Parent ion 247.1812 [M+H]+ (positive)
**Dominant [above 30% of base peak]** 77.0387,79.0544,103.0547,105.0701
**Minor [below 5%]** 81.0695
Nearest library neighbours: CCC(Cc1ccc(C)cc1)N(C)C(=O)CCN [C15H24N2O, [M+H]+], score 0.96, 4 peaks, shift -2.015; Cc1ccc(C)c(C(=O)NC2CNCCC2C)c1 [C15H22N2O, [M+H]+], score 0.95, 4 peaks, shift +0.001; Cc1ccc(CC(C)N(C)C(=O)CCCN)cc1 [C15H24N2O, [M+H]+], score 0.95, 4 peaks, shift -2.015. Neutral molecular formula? C15H22N2O. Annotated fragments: 105.0701 C8H9+, 103.0547 C8H7+, 79.0544 C6H7+, 77.0387 C6H5+. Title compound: 1-{[(3-methylphenyl)methyl]amino}cyclohexane-1-carboxamide. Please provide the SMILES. C1CCCC(NCc2cccc(C)c2)(C(N)=O)C1. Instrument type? Bruker timsTOF Pro 2. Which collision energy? 60 eV. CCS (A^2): 161.0.
